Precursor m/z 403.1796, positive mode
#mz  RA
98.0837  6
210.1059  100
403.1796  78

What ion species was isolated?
[M+H]+
Which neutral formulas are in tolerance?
C10H24F2N10O3S (+0.4 ppm), C20H26N4O3S (-0.6 ppm), C12H30N6O5S2 (+1.0 ppm), C17H33ClF2N2S2 (-4.6 ppm); 58 CHNOPSFCl formulas within 5 ppm
Molecular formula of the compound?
C20H26N4O3S
Tentative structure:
CCOC(=O)c1ccccc1NC(=O)CN1CCN(Cc2csc(C)n2)CC1
Which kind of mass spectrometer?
Orbitrap ID-X
Which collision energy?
20% (normalized)
